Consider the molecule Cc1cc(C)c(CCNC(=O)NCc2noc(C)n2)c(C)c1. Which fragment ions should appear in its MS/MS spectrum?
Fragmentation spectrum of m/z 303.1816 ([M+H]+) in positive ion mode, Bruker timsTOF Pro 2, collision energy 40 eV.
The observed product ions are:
mz: 105.0681 105.0751 107.0839 116.0629 119.0854 121.0983 130.0769 145.1027 147.1166 173.1196 190.1195
INTENSITY: 4 4 5 6 49 4 4 10 100 6 4
ion: [C8H9+] - [C8H11+] [C9H8+] [C9H11+] - [C10H10+] [C11H13+] [C11H15+] [C12H15N+] -
